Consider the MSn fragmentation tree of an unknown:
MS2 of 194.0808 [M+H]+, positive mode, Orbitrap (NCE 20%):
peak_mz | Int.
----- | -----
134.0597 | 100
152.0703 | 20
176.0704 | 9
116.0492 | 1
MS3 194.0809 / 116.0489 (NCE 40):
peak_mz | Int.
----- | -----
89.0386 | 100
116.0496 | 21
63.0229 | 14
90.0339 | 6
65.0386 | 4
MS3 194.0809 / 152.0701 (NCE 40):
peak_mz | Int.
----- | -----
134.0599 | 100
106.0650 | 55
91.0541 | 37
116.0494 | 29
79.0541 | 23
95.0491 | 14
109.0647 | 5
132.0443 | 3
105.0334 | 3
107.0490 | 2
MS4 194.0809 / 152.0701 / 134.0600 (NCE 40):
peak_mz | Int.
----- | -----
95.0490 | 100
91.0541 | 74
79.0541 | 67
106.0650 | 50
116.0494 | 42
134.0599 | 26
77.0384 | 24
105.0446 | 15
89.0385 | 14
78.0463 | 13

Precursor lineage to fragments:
C10H12NO3+, minus C2H6O3 gives C8H6N+
C10H12NO3+, minus C2H2O gives C8H10NO2+, minus H2O gives C8H8NO+
Formula	C10H11NO3
Smiles	c1cccc(C(=O)O)c1N(C)C(C)=O
Name	2-[acetyl(methyl)amino]benzoic acid
